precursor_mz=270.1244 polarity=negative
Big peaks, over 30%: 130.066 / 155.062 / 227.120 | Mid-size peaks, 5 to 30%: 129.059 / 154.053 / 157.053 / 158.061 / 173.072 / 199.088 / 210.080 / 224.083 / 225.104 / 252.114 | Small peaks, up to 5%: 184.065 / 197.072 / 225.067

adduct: [M-H]-
formula: C15H17N3O2
fragments: 252.114 C15H14N3O-; 227.120 C14H15N2O-; 225.104 C14H13N2O-; 224.083 C13H10N3O-; 173.072 C10H9N2O-; 155.062 C10H7N2-; 130.066 C9H8N-; 129.059 C9H7N-
name: (2R)-1-(5-methyl-1H-indole-2-carbonyl)pyrrolidine-2-carboxamide
smiles: Cc1ccc2[nH]c(C(=O)N3CCCC3C(N)=O)cc2c1
instrument: Bruker timsTOF Pro 2
collision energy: 40 eV
ccs: 165.3
